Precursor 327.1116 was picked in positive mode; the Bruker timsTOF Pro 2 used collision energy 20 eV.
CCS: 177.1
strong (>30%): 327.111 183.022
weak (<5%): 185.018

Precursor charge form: [M+H]+. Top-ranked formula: C15H19ClN2O4. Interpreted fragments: 183.022 C9H8ClO2+. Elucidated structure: NC(=O)C1(O)CCCN(Cc2cc(Cl)c3c(c2)OCCO3)C1.
